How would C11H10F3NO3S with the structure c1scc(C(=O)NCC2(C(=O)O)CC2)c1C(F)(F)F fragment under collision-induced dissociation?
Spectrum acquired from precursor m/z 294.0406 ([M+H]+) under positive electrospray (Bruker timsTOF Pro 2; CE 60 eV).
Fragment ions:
> 30 %	150.9830 [C5H2F3S+] / 178.9783 [C6H2F3OS+]
5–30 %	81.9877 [C4H2S+] / 86.9708 / 107.0113 / 130.9769
≤ 5 %	135.9865
CCS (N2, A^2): 153.7
